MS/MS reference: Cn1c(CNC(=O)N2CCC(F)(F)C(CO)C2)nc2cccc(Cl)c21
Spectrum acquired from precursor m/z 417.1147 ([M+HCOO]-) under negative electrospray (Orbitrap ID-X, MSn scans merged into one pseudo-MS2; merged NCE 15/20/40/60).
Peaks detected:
**s above 30% of base peak** 371.1085 [C16H18ClF2N4O2-] 165.0226 [C8H6ClN2-]
**m 5-30%** 220.0281 [C10H7ClN3O-] 351.1023 [C16H17ClFN4O2-] 44.9980 80.0506 [C5H6N-]
**w below 5%** 130.0676 [C6H9FNO-] 110.0613 [C6H8NO-]
